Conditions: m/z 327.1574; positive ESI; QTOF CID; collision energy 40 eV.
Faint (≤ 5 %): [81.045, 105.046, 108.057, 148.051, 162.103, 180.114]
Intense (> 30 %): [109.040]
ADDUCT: [M+H]+
FORMULA: C16H18N6O2
FRAGMENTS: 109.040 C5H5N2O+
SMILES: CC(C)C(NC(=O)c1cn(C)cn1)c1nc(-c2cccnc2)no1
